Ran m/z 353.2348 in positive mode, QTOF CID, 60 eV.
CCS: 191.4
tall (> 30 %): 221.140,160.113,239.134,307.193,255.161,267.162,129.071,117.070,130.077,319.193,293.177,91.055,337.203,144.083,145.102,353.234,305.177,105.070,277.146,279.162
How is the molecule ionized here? [M+H]+. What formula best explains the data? C21H28N4O. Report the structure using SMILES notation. CC1(C)CN(c2cc(N3CCCCC3CO)ncn2)Cc2ccccc21.
